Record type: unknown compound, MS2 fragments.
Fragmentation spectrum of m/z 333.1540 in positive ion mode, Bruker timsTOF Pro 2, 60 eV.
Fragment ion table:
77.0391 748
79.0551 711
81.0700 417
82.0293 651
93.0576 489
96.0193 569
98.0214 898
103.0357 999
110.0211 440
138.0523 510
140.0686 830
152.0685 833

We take [M+H]+, so the intact neutral weighs 333.1540 - 1.0073 = 332.1467 Da.
Taking C14H19F3N4O2 from the 50 candidates at 10 ppm (+2.1 ppm error, RDBE 6).
Diagnostic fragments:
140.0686 C5H9F3N+, loss of C9H11N3O2
103.0357 C5H5F2+, loss of C9H15FN4O2
98.0214 C2H3F3N+, loss of C12H17N3O2
96.0193 C3H2N3O+, loss of C11H18F3NO
82.0293 C4H4NO+, loss of C10H16F3N3O
Bond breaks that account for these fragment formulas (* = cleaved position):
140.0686 *N1CCCC1C(F)(F)F
96.0193 *C(=O)c1cn(*)nn1
Final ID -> C1OCC1(CC)Cn1cc(C(=O)N2CCCC2C(F)(F)F)nn1 | C14H19F3N4O2
Because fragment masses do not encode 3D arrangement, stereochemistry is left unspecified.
